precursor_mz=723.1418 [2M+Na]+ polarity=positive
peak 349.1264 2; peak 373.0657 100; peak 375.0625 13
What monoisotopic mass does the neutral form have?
350.0759
Identify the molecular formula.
C16H18N2O3S2
Ion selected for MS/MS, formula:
C32H36N4NaO6S4+
Instrument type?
Bruker timsTOF Pro 2
CE:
20/40/60 eV combined
CCS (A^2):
252.3
